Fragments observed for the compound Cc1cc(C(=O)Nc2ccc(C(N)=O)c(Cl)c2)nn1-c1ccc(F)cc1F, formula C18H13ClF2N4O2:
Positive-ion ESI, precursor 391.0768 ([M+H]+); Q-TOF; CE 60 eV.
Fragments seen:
125.0203:6 146.0403:8 152.0309:32 154.0461:7 154.9900:4 166.0465:14 173.0513:10 178.0341:100 179.9851:7 192.0494:7 193.0570:6 221.0525:67
Ion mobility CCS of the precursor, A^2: 197.3
